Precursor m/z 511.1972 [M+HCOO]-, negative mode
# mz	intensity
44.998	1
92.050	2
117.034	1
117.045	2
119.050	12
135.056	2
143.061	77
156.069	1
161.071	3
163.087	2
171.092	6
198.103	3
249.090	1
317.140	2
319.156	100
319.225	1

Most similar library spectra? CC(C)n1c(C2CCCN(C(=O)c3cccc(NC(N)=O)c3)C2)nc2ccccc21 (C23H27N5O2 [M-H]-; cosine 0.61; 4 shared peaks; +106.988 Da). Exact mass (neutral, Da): 466.2005. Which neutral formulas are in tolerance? C22H31ClN4O5 (+1.5 ppm), C19H38Cl2F2N2O2S (-2.0 ppm), C28H26N4O3 (-3.2 ppm), C17H31FN6O6S (-4.3 ppm), C22H31ClF4N2O2 (-4.3 ppm); 118 CHNOPSFCl formulas within 5 ppm. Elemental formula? C28H26N4O3. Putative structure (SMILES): O=C(Nc1cccc(C(=O)N2CCC(c3c[nH]c4ncccc34)CC2)c1)C1Cc2ccccc2O1. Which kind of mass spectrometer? Orbitrap ID-X. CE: NCE 60%.
